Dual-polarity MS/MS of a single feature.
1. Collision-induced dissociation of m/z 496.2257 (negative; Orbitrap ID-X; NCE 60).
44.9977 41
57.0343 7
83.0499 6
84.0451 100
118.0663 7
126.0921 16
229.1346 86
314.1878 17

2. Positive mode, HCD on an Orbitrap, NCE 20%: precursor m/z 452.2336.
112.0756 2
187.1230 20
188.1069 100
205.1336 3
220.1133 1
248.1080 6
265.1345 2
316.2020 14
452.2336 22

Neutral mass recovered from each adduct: 451.2275 from 496.2257 as [M+HCOO]-, 451.2263 from 452.2336 as [M+H]+.
Question: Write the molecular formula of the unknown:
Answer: C26H30FN3O3
Question: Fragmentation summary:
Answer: from the [M+H]+ precursor, 316.2020 C18H26N3O2+; 248.1080 C14H15FNO2+; 205.1336 C12H17N2O+; 188.1069 C12H14NO+; 187.1230 C12H15N2+
Question: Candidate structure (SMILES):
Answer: O=C(NC(CN1CCCC1=O)c1ccccc1)C1CCCN(C(=O)Cc2ccc(F)cc2)C1
